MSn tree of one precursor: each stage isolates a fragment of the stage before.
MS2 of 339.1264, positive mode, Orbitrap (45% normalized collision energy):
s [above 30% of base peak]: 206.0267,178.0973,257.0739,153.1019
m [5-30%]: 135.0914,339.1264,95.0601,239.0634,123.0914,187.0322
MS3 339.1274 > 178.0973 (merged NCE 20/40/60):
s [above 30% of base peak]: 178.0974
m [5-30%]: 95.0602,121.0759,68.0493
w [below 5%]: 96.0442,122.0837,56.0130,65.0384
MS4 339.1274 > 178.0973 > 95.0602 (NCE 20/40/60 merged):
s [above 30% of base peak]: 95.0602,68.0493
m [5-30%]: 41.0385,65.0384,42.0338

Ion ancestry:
C18H19N4OS+ -(C9H7NS)-> C9H12N3O+ -(C4H5NO)-> C5H7N2+
Which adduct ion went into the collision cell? [M+H]+
Formula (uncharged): C18H18N4OS
Structural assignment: Cc1cnn(CC2CN(C(=O)c3csc(-c4ccccc4)n3)C2)c1
What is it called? 4-{3-[(4-methyl-1H-pyrazol-1-yl)methyl]azetidine-1-carbonyl}-2-phenyl-1,3-thiazole
